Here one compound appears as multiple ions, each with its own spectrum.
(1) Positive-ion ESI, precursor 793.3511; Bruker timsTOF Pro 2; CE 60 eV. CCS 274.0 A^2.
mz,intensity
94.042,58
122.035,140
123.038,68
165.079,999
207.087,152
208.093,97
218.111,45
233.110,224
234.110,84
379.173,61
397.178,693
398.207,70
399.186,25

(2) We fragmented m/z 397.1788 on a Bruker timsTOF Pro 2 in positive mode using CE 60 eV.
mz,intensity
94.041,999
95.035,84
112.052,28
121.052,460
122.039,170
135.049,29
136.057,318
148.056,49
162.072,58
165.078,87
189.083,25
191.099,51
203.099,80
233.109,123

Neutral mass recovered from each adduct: 396.1719 from 793.3511 as [2M+H]+; 396.1715 from 397.1788 as [M+H]+.
Which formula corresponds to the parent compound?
C20H21FN6O2
Assign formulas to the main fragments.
from the [M+H]+ precursor, 233.109 C13H14FN2O+, 203.099 C12H12FN2+, 191.099 C11H12FN2+, 94.041 C4H4N3+
Give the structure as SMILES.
O1CCN(C(=O)c2nccnc2N)C(c2c(C)nn(-c3ccccc3F)c2C)C1
What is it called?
3-{3-[1-(2-fluorophenyl)-3,5-dimethyl-1H-pyrazol-4-yl]morpholine-4-carbonyl}pyrazin-2-amine
